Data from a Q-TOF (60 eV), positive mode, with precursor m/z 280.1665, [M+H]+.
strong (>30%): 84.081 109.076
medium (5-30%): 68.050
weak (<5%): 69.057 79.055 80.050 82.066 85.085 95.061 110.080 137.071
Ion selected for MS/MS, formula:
C14H22N3O3+
Looking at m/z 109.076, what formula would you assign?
C6H9N2+
Neutral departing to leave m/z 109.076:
C8H13NO3
Determine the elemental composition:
C14H21N3O3
Report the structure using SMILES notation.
Cc1n[nH]c(C)c1CC(=O)N1CCCCC1CC(=O)O
Proper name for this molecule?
2-{1-[2-(3,5-dimethyl-1H-pyrazol-4-yl)acetyl]piperidin-2-yl}acetic acid
